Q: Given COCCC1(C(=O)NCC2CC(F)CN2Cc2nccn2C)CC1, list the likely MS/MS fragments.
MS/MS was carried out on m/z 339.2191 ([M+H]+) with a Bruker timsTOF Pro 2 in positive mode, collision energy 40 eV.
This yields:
m/z=95.061 i=1.000 id=C5H7N2+; m/z=127.076 i=0.116 id=C7H11O2+; m/z=85.065 i=0.107 id=C5H9O+; m/z=94.066 i=0.029 id=C6H8N+; m/z=196.125 i=0.024 id=C10H15FN3+; m/z=257.166 i=0.023 id=C13H22FN2O2+
CCS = 175.4
